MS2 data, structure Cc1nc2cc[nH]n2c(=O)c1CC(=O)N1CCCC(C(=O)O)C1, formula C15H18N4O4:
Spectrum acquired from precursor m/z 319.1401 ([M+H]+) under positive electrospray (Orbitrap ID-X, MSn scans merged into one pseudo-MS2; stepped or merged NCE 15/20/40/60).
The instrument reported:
strong (>30%): 84.081 [C5H10N+] 112.076 [C6H10NO+] 130.086 [C6H12NO2+] 162.066 [C8H8N3O+] 190.061 [C9H8N3O2+]
medium (5-30%): 44.049 [C2H6N+] 55.054 [C4H7+] 56.049 [C3H6N+] 77.038 [C6H5+] 79.054 [C6H7+] 95.049 [C6H7O+] 106.065 [C7H8N+] 134.060 [C8H8NO+] 319.140 [C15H19N4O4+]
weak (<5%): 42.034 [C2H4N+] 53.039 [C4H5+]
